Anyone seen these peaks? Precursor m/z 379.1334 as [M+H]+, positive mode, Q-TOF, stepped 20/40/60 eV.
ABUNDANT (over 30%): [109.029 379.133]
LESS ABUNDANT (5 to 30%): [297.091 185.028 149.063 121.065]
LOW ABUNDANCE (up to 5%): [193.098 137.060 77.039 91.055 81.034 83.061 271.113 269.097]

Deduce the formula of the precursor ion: C18H23N2O5S+. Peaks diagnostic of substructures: 77.039 = phenyl. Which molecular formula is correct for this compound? C18H22N2O5S. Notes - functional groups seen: amide; sulfonamide; benzene ring; piperazine; furan. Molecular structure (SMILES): CCOc1ccc(S(=O)(=O)N2CCN(C(=O)c3occc3C)CC2)cc1.
